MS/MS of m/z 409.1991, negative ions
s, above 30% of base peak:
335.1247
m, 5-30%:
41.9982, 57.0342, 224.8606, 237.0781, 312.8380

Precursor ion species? [M-H]-. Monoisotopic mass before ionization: 410.2066. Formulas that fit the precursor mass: C21H26N6O3 (-0.6 ppm), C29H30S (-1.1 ppm), C23H35ClO2S (+4.3 ppm); 48 CHNOPSFCl formulas within 5 ppm. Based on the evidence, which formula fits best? C21H26N6O3. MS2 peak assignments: 335.1247 C17H15N6O2-, 57.0342 C3H5O-, 41.9982 CNO-. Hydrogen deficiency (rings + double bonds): 12. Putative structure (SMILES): CN(CCNc1ccc2ncc(-c3ccc(C(N)=O)cc3)n2n1)C(=O)OC(C)(C)C. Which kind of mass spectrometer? Orbitrap ID-X, MSn scans merged into one pseudo-MS2. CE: NCE 15/20/40/60 merged.
